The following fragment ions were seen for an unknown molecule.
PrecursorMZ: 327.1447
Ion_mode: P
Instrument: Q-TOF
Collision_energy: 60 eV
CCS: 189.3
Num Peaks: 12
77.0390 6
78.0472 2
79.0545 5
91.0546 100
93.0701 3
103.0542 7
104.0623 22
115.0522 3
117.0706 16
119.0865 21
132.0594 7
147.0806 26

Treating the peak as [M+H]+ leaves a neutral of 327.1447 - 1.0073 = 326.1374 Da.
Taking C17H18N4O3 from the 45 candidates at 10 ppm (-1.4 ppm error, RDBE 11).
Explaining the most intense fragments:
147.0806 C10H11O+, loss of C7H8N4O2
132.0594 C9H8O+, loss of C8H11N4O2
119.0865 C9H11+, loss of C8H8N4O3
117.0706 C9H9+, loss of C8H10N4O3
104.0623 C8H8+, loss of C9H11N4O3
103.0542 C8H7+, loss of C9H12N4O3
91.0546 C7H7+, loss of C10H12N4O3; benzyl/tropylium
Substructures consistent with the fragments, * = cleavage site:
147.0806 *C(=O)c1ccc(C(C)C)cc1
119.0865 *c1ccc(C(C)C)cc1
117.0706 *c1ccc(C(C)C)cc1
So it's CC(C)c1ccc(C(=O)NCCn2cc(C#N)c(=O)[nH]c2=O)cc1, which fits C17H18N4O3.
